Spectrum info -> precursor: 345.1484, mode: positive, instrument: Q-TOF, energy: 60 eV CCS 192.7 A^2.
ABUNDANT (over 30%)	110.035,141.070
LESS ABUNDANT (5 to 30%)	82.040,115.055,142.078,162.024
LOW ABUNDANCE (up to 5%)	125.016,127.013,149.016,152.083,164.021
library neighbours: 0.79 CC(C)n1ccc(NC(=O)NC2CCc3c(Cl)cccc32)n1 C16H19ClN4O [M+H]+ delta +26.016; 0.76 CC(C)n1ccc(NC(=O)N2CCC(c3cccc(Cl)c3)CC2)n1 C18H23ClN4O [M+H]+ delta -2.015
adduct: [M+H]+
formula: C18H21ClN4O
diagnostic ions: 125.016 = chlorobenzyl
smiles: CC(C)n1ccc(NC(=O)N2CC=C(c3cccc(Cl)c3)CC2)n1
